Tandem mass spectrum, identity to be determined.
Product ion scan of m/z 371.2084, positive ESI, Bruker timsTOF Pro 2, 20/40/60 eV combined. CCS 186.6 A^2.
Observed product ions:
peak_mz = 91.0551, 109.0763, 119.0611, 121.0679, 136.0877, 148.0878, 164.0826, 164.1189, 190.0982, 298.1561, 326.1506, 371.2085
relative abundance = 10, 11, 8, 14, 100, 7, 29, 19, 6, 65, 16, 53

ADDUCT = [M+H]+
FORMULA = C20H26N4O3
SMILES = Cc1ccc(OCCC(=O)N2CCc3c(cnn3C)C2C(=O)N(C)C)cc1
NAME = N,N,1-trimethyl-5-[3-(4-methylphenoxy)propanoyl]-1H,4H,5H,6H,7H-pyrazolo[4,3-c]pyridine-4-carboxamide
